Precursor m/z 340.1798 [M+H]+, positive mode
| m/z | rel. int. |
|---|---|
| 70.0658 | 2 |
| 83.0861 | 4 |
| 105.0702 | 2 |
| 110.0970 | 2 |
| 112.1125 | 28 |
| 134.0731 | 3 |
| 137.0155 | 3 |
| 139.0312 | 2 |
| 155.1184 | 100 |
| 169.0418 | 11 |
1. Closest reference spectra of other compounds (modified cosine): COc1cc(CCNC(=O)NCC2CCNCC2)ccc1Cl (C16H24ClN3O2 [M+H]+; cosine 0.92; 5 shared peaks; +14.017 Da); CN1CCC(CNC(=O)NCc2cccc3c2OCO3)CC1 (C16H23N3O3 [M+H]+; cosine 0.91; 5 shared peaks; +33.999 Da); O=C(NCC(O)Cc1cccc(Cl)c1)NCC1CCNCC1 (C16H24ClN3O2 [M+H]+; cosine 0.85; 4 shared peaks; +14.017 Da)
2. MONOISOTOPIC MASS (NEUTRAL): 339.1714
3. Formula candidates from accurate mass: C15H25N5O2S (-1.1 ppm), C17H26ClN3O2 (+3.4 ppm), C10H23ClFN9O (+8.0 ppm), C10H22F5N5O2 (+9.3 ppm); 32 CHNOPSFCl formulas within 10 ppm
4. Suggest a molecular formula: C17H26ClN3O2
5. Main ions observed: 169.0418 C9H10ClO+, 155.1184 C8H15N2O+, 112.1125 C7H14N+, 83.0861 C6H11+
6. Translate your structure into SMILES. COCC(NC(=O)NCC1(C)CCNCC1)c1ccc(Cl)cc1
7. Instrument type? Bruker timsTOF Pro 2
8. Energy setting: 40 eV
9. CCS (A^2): 184.8
